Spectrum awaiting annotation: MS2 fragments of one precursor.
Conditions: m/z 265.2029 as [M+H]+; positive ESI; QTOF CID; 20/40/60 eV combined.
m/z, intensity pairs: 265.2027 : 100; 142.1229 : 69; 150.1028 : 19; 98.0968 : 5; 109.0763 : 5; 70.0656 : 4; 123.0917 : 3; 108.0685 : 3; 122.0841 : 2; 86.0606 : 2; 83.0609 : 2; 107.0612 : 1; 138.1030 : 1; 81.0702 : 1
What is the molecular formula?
C14H24N4O
In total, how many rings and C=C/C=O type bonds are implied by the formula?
5
Report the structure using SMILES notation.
Cc1cc(NCCN2CCOC(C)(C)C2)nc(C)n1
Name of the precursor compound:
N-[2-(2,2-dimethylmorpholin-4-yl)ethyl]-2,6-dimethylpyrimidin-4-amine
